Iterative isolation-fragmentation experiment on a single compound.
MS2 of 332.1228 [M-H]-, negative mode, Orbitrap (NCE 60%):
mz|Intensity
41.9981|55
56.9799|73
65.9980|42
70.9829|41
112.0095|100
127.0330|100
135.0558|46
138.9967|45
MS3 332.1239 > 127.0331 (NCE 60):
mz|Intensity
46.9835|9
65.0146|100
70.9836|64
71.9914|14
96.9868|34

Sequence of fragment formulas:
C17H19FN3OS- -(C12H12FNO)-> C5H7N2S-
Formula: C17H20FN3OS
Smiles: c1(CC2CCN(C(=O)c3c(C)nsc3NC)C2)ccc(F)cc1
